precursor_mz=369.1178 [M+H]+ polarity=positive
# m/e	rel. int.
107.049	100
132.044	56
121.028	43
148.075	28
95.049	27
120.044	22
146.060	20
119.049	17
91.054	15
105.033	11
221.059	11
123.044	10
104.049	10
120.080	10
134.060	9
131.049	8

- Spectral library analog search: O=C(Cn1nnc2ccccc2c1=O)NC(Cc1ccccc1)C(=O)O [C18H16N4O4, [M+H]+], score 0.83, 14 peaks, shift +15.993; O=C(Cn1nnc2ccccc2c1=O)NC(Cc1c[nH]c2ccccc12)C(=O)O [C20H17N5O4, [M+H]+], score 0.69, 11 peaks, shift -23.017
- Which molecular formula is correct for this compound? C18H16N4O5
- Assign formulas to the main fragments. 148.075 C9H10NO+, 146.060 C9H8NO+, 132.044 C8H6NO+, 107.049 C7H7O+, 95.049 C6H7O+
- Anything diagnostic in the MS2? 120.080 = phenylalanine immonium; 107.049 = hydroxybenzyl; 91.054 = benzyl/tropylium
- Candidate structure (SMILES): C(=O)(O)C(Cc1ccc(O)cc1)NC(=O)Cn1nnc2ccccc2c1=O
- Instrument: Orbitrap ID-X
- Energy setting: NCE 60
